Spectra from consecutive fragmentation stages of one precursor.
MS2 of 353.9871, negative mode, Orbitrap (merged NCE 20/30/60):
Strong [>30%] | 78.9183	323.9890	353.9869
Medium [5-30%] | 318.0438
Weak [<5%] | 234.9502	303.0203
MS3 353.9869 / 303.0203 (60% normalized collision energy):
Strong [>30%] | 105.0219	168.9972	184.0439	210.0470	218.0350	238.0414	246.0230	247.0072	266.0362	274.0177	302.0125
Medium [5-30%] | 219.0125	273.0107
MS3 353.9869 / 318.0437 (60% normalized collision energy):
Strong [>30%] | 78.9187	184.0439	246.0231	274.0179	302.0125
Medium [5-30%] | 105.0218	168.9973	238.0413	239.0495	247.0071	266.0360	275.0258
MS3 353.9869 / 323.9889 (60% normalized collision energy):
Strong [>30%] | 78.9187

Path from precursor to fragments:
C16H9BrN3O2-, minus NO gives C16H9BrN2O-
{"adduct": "[M-H]-", "formula": "C16H10BrN3O2", "smiles": "O=Nc1c(-c2c(O)[nH]c3cc(Br)ccc23)[nH]c2ccccc12"}
